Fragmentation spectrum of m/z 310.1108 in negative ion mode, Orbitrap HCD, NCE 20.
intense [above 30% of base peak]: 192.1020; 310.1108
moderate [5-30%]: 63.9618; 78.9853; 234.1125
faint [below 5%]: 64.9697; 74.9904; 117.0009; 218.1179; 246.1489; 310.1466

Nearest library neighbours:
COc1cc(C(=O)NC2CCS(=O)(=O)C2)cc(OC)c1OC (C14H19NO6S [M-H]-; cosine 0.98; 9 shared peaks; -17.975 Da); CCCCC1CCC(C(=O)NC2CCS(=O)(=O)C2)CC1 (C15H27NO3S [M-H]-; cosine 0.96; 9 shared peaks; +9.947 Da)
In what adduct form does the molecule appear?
[M-H]-
Exact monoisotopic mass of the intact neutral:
311.1191
What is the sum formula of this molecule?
C15H21NO4S
Candidate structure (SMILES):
CCCCOc1ccc(C(=O)NC2CCS(=O)(=O)C2)cc1
